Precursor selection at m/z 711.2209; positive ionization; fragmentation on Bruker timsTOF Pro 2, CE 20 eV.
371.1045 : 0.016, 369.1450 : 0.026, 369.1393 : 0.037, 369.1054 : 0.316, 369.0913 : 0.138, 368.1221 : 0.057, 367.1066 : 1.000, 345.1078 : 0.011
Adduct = [2M+Na]+
Formula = C16H17ClN6O
Precursor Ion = C32H34Cl2N12NaO2+
